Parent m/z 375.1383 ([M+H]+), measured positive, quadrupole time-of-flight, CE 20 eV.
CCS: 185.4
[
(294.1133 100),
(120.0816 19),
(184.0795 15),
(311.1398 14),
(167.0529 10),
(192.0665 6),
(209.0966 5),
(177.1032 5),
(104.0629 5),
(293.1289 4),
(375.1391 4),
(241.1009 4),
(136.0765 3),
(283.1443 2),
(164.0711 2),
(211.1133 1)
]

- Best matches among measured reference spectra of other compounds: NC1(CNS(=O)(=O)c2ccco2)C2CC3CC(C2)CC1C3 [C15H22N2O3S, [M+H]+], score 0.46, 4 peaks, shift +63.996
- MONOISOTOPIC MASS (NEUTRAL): 374.1300
- Which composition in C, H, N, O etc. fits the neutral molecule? C19H22N2O4S
- Which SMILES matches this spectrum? CS(=O)Cc1ccc(CNC(=O)CNC(=O)Cc2ccc(O)cc2)cc1
